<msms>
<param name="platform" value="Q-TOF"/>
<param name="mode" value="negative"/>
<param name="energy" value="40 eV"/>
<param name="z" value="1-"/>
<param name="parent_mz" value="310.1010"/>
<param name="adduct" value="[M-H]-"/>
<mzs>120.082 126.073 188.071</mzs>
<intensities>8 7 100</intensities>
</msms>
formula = C14H15F2N3O3
smiles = Cc1cncc(CCC(=O)Nc2c(OC(F)F)noc2C)c1
name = N-[3-(difluoromethoxy)-5-methyl-1,2-oxazol-4-yl]-3-(5-methylpyridin-3-yl)propanamide
